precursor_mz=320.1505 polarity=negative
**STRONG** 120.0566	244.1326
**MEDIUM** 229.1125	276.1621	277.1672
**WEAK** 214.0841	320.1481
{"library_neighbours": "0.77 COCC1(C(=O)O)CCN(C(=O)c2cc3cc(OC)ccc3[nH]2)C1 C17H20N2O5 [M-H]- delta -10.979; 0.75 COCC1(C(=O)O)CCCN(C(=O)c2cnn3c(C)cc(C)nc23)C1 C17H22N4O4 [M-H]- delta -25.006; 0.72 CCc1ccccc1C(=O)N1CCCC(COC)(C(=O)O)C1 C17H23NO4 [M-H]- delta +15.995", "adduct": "[M-H]-", "formula": "C17H23NO5", "precursor_ion": "C17H22NO5-", "name": "2-[4-methoxy-1-(4-methoxy-3,5-dimethylbenzoyl)pyrrolidin-2-yl]acetic acid", "smiles": "COc1c(C)cc(C(=O)N2CC(OC)CC2CC(=O)O)cc1C", "instrument": "Bruker timsTOF Pro 2", "collision_energy": "stepped 20/40/60 eV", "ccs": "189.9"}
